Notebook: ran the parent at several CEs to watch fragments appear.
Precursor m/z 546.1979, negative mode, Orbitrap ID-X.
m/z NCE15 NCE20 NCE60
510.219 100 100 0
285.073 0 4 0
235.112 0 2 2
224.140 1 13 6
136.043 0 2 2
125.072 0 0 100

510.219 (C23H36N5O4S2-) dominates at low energy and 125.072 (C6H9N2O-) at high energy.
Which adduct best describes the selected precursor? [M+Cl]-
MS2 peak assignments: 510.219 C23H36N5O4S2-, 224.140 C11H18N3O2-, 125.072 C6H9N2O-
Formula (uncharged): C23H37N5O4S2
What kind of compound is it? Benzenoids / Benzene and substituted derivatives
Identify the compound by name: Litronesib
Any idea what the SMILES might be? CCNCCS(=O)(=O)NCC1(c2ccccc2)SC(NC(=O)C(C)(C)C)=NN1C(=O)C(C)(C)C
